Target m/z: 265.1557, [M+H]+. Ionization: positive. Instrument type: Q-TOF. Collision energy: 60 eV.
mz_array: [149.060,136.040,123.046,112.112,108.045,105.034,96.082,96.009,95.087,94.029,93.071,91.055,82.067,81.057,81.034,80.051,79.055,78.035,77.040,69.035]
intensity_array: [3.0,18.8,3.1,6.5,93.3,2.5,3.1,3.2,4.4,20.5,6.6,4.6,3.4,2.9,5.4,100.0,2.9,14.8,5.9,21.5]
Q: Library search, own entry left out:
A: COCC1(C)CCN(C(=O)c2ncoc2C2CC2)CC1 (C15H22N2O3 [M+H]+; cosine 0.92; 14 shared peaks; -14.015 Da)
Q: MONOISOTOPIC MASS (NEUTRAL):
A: 264.1474
Q: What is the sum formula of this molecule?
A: C14H20N2O3
Q: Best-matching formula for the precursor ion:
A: C14H21N2O3+
Q: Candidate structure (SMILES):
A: CCC1(CO)CCCN1C(=O)c1ncoc1C1CC1
